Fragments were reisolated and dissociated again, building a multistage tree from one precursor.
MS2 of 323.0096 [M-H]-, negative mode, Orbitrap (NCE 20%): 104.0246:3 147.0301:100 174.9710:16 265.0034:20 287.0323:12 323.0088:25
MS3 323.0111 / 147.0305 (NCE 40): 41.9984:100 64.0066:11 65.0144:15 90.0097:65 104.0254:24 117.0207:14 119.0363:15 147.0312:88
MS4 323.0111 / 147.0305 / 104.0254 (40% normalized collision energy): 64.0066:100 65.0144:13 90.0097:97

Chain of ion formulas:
C13H9Cl2N4O2-, minus C7H6Cl2O gives C6H3N4O-, minus CHNO gives C5H2N3-
{"formula": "C13H10Cl2N4O2", "smiles": "c1(OCC(=O)Nc2[nH]ncc2C#N)c(C)cc(Cl)cc1Cl"}
